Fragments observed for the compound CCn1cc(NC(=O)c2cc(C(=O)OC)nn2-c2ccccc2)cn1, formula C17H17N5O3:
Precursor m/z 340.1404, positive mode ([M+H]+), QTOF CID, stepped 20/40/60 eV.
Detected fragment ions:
77.039	2
89.039	3
116.050	15
142.053	8
143.060	5
171.056	22
229.062	2
308.116	100
326.126	3
340.141	4
CCS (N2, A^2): 190.3
